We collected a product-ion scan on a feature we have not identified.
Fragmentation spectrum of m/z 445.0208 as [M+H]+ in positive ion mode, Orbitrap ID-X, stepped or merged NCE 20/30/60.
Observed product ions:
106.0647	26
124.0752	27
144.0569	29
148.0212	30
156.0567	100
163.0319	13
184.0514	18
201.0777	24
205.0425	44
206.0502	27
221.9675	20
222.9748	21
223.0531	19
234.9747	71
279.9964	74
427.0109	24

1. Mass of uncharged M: 444.0143
2. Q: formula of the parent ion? C20H18BrN2O3S+
3. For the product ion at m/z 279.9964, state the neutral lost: C8H7NOS
4. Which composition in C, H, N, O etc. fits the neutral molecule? C20H17BrN2O3S
5. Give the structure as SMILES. O=C(COc1ccc2ccccc2c1Br)NC(=S)Nc1cccc(CO)c1
